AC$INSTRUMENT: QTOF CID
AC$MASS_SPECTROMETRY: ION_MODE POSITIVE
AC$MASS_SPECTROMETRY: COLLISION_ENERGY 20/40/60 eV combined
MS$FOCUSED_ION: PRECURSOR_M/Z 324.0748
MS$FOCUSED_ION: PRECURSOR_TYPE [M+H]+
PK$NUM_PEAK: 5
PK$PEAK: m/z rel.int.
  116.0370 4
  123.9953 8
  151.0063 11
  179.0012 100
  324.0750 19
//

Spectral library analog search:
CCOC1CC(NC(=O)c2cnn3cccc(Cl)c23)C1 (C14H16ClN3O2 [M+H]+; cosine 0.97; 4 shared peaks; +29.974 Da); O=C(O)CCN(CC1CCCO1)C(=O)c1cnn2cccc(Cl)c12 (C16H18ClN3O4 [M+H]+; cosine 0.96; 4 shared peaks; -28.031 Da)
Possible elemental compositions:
C7H13F4N5O3S (0.0 ppm), C14H14ClN3O4 (+0.7 ppm), C11H13F3N3O3P (+8.9 ppm); 77 CHNOPSFCl formulas within 10 ppm
Chemical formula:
C14H14ClN3O4
Which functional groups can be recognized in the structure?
carboxylic acid; amide; alcohol; pyridine; piperidine; pyrazole; aryl chloride
Which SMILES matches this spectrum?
O=C(c1cnn2cccc(Cl)c12)N1CCC(O)(C(=O)O)CC1
